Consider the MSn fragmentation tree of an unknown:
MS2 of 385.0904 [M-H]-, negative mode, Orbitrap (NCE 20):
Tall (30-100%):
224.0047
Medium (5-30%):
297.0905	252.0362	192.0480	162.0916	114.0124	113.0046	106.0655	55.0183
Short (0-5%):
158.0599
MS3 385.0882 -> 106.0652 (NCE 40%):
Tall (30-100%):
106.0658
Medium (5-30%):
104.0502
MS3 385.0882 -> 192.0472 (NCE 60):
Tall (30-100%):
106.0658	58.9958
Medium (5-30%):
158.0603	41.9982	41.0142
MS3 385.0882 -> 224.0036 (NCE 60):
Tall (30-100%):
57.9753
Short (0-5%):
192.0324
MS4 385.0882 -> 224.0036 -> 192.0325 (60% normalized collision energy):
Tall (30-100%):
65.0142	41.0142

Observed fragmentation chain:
C19H18ClN4OS- -(C12H10ClN3OS)-> C7H8N-
Q: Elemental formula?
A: C19H19ClN4OS
Q: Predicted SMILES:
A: Cc1ccc(NC(=O)C(C)Sc2nnc(C)n2-c2cccc(Cl)c2)cc1
